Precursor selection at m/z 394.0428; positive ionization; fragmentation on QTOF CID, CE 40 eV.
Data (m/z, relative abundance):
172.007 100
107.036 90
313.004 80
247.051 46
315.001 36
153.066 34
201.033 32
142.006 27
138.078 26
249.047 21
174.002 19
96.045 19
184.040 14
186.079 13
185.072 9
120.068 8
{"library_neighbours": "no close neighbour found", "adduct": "[M+H]+", "neutral_mass": "393.0362", "formula": "C14H14ClF2N3O4S", "groups": "amide, aniline nitrogen, sulfonamide, benzene ring, aryl chloride", "smiles": "CNC(=O)c1cc(S(=O)(=O)Nc2ccc(OC(F)F)c(Cl)c2)cn1C"}
